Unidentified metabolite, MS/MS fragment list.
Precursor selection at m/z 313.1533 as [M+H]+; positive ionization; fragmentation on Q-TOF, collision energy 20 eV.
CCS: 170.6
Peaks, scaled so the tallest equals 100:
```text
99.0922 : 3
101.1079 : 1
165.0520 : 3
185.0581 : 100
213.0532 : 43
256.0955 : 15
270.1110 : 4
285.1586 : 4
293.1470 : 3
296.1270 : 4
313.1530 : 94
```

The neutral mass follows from [M+H]+ as 313.1533 - 1.0073 = 312.1460 Da.
Within 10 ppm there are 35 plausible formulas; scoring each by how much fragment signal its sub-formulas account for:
C11H25FN4OS2 +2.1 ppm, 100%
C12H25ClN2O5 +2.6 ppm, 97%
C11H25N2O6P +3.2 ppm, 97%
C16H19F3N2O +3.4 ppm, 100%
C14H16N8O +4.2 ppm, 97%
Tie-break: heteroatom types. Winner C16H19F3N2O (+3.4 ppm, RDBE 7); runner-up C11H25FN4OS2 needs more element kinds.
What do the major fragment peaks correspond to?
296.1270 C16H17F3NO+, loss of ammonia (H3N)
285.1586 C15H20F3N2+, loss of carbon monoxide (CO)
270.1110 C14H15F3NO+, loss of C2H5N
256.0955 C13H13F3NO+, loss of C3H7N
213.0532 C11H8F3O+, loss of C5H12N2
185.0581 C10H8F3+, loss of C6H12N2O
Possible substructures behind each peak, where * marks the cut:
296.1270 *CCN(CC(*)C)C(=O)C1(c2cccc(C(F)(F)F)c2)CC1
213.0532 *C(=O)C1(c2cccc(C(F)(F)F)c2)CC1
185.0581 *C1(c2cccc(C(F)(F)F)c2)CC1
Confirmed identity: 3-methyl-1-{1-[3-(trifluoromethyl)phenyl]cyclopropanecarbonyl}piperazine, C16H19F3N2O, CC1CN(C(=O)C2(c3cccc(C(F)(F)F)c3)CC2)CCN1
